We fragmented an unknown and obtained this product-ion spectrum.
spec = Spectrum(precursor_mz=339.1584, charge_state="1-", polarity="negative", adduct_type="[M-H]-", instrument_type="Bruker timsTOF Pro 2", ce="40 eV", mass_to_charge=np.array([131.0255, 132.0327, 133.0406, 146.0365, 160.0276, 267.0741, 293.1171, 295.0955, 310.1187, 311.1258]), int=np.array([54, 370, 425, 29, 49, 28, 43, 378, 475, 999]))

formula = C17H20N6O2
smiles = CCOc1nc2cc(C(=O)NCc3ccnc(N(C)C)n3)ccc2[nH]1
